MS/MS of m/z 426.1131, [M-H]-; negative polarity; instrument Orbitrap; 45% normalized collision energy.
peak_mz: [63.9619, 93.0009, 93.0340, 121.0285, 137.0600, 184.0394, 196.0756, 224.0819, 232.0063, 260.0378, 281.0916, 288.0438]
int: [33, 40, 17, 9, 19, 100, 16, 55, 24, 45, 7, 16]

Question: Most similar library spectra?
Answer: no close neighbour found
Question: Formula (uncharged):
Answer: C21H21N3O5S
Question: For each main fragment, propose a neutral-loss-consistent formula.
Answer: 288.0438 C13H10N3O3S-; 93.0340 C6H5O-; 93.0009 C2H5O2S-; 63.9619 O2S-
Question: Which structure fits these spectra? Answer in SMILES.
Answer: CCS(=O)(=O)c1ccc(-c2ccc(NC(=O)c3c(OC)cccc3OC)cc2)nn1
